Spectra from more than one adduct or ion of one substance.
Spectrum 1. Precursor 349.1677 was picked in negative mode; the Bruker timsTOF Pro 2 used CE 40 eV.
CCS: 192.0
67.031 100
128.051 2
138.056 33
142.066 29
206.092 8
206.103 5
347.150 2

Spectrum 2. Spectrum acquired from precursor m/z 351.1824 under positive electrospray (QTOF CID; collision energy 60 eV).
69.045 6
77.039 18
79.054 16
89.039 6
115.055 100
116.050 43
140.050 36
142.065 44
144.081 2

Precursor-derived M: 350.1750 from 349.1677 as [M-H]-; 350.1751 from 351.1824 as [M+H]+.
{"formula": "C20H22N4O2", "fragments": "from the [M-H]- precursor, 206.092 C10H12N3O2-, 142.066 C10H8N-, 138.056 C7H8NO2-, 67.031 C3H3N2-", "smiles": "C1CC1(C(=O)NC1CC(Cn2cccn2)CC1O)c1cccc(C#N)c1"}
